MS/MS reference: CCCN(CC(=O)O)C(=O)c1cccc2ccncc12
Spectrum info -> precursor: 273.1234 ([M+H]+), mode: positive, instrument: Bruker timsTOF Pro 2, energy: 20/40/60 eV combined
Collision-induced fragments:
77.039=6 [C6H5+]
101.039=3
102.046=4
103.055=12
128.050=22 [C9H6N+]
129.058=42 [C9H7N+]
130.065=28 [C9H8N+]
142.065=3
143.073=4
144.081=5
156.045=16 [C10H6NO+]
158.061=51 [C10H8NO+]
174.056=39
185.071=10 [C11H9N2O+]
229.134=6 [C14H17N2O+]
273.124=100 [C15H17N2O3+]
